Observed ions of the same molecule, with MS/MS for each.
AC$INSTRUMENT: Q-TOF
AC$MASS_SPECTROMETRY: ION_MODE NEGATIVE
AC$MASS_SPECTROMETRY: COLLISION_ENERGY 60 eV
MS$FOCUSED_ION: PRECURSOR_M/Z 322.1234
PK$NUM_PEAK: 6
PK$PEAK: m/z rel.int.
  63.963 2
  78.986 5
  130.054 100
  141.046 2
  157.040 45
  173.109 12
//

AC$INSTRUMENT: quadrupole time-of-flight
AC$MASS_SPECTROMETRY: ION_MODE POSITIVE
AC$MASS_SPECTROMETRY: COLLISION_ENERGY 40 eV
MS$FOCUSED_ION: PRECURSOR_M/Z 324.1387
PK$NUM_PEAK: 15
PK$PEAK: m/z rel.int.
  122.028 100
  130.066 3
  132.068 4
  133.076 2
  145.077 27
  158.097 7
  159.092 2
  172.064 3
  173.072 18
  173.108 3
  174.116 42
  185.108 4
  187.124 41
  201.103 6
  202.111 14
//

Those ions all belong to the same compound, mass 323.1307 from 322.1234 as [M-H]-; 323.1314 from 324.1387 as [M+H]+.
1. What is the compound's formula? C15H21N3O3S
2. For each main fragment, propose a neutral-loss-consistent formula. from the [M+H]+ precursor, 187.124 C12H15N2+, 174.116 C11H14N2+, 173.072 C10H9N2O+, 145.077 C9H9N2+, 122.028 C3H8NO2S+
3. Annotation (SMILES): c1(NC(=O)CN(C)S(C)(=O)=O)ccc2ccn(CCC)c2c1
